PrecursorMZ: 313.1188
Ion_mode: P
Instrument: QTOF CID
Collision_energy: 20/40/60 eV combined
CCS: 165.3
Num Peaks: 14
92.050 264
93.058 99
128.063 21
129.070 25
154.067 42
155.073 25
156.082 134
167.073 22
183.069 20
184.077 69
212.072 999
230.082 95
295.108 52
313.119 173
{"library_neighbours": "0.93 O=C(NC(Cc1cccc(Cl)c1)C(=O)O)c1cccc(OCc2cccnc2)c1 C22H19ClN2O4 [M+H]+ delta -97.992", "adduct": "[M+H]+", "neutral_mass": "312.1110", "candidate_formulas": "C10H22ClN4O3P (-0.9 ppm), C12H19F3N2O2S (-1.3 ppm), C17H16N2O4 (+1.7 ppm), C12H22FO6P (-7.3 ppm); 53 CHNOPSFCl formulas within 10 ppm", "formula": "C17H16N2O4", "smiles": "O=C(NC1(C(=O)O)CC1)c1cccc(OCc2cccnc2)c1"}
